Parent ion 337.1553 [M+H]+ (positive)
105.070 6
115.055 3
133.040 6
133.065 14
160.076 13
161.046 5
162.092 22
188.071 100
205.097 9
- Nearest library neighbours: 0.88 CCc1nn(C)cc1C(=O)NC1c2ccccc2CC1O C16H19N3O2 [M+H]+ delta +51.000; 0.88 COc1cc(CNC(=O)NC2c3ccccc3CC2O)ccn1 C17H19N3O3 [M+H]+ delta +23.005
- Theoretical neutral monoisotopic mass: 336.1474
- Which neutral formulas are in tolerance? C20H20N2O3 (+1.9 ppm), C12H25ClN6OS (-5.6 ppm), C9H22F2N4O7 (+7.0 ppm); 52 CHNOPSFCl formulas within 10 ppm
- Empirical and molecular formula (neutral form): C20H20N2O3
- What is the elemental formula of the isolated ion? C20H21N2O3+
- Which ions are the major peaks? 205.097 C11H13N2O2+; 188.071 C11H10NO2+; 162.092 C10H12NO+; 161.046 C9H7NO2+; 160.076 C10H10NO+; 133.065 C9H9O+; 133.040 C7H5N2O+; 105.070 C8H9+
- Substructure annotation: amide; lactam; alcohol; benzene ring
- Identify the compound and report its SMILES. c1cccc2c1CC(O)C2NC(=O)c1ccc(N2CCCC2=O)cc1
- Instrument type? Bruker timsTOF Pro 2
- Collision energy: 40 eV
- CCS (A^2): 186.3
